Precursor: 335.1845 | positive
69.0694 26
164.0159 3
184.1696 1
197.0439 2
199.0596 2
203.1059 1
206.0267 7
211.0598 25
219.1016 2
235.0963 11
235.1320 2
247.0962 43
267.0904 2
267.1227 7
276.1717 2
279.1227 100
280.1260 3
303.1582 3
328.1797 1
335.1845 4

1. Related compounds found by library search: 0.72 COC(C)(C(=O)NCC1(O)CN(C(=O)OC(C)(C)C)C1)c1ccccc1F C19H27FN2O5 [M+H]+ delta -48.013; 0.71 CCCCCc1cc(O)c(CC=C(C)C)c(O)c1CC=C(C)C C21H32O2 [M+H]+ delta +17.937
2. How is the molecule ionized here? [M+H]+
3. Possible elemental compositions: C14H27ClN4O3 (+0.2 ppm), C19H26O5 (-2.4 ppm), C12H26N6O3S (-4.4 ppm), C17H25F3O3 (+4.9 ppm), C20H30S2 (-5.0 ppm); 14 CHNOPSFCl formulas within 5 ppm
4. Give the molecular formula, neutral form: C19H26O5
5. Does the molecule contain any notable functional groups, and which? ester; methoxy; benzene ring
6. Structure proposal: COC(=O)c1c2c(c(OC)c3c1CCC(C)(C)O3)OC(C)(C)CC2
7. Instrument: Orbitrap ID-X
8. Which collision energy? NCE 30%
